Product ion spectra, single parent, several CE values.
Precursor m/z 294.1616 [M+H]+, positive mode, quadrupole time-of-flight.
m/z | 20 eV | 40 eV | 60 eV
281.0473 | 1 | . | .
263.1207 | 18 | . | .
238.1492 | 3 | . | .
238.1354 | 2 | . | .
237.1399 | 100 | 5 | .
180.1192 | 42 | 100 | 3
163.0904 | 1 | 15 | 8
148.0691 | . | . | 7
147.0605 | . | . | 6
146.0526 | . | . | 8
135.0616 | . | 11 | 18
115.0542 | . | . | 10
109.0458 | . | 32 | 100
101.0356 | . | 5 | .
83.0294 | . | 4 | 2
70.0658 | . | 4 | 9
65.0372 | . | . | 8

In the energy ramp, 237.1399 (C13H18FN2O+) starts as the base peak and 109.0458 (C7H6F+) ends as it.
Fragments	263.1207 C14H16FN2O2+, 237.1399 C13H18FN2O+, 180.1192 C11H15FN+, 135.0616 C9H8F+, 115.0542 C9H7+, 109.0458 C7H6F+
Formula	C15H20FN3O2
Smiles	CNC(=O)NCC(=O)N1CCCC1Cc1cccc(F)c1
Name	1-(2-{2-[(3-fluorophenyl)methyl]pyrrolidin-1-yl}-2-oxoethyl)-3-methylurea
